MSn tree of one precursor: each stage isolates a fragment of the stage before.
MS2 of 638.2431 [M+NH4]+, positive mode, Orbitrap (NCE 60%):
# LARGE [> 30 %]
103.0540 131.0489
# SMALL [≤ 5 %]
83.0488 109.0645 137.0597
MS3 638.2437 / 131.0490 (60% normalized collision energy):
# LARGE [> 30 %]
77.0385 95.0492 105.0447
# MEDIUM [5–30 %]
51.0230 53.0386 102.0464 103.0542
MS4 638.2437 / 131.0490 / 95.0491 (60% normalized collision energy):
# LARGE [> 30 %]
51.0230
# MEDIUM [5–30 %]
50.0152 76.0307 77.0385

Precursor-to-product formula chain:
C30H40NO14+, minus C21H33NO13 gives C9H7O+, minus C3 gives C6H7O+
Q: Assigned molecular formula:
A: C30H36O14
Q: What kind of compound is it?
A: Terpene glycosides
Q: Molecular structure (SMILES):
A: CC1=CC(=O)C2(OC3OC(C)C(O)C(OC(=O)C=Cc4ccccc4)C3O)C=COC(OC3OC(CO)C(O)C(O)C3O)C12
